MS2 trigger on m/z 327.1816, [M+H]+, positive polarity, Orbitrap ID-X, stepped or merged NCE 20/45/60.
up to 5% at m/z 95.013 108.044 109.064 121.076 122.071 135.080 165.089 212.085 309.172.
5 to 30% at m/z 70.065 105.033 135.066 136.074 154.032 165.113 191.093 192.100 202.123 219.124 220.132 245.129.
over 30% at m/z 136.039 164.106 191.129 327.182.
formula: C18H22N4O2
groups: amide, aniline nitrogen, benzene ring, pyrrolidine, pyrimidine
smiles: c1nc(NC(=O)C(C)Oc2cccc(C)c2)cc(N2CCCC2)n1
